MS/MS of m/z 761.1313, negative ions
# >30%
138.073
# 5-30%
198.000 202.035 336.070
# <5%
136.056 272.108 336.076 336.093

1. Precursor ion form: [2M-H]-
2. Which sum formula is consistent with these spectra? C17H16FNO6S
3. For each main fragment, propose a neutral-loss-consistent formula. 202.035 C8H9FNO2S-; 138.073 C8H9FN-
4. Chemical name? 7-[ethyl(3-fluorophenyl)sulfamoyl]-2,3-dihydro-1,4-benzodioxine-5-carboxylic acid
5. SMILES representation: CCN(c1cccc(F)c1)S(=O)(=O)c1cc2c(c(C(=O)O)c1)OCCO2
6. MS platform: Bruker timsTOF Pro 2
7. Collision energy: 60 eV
8. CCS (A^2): 251.9
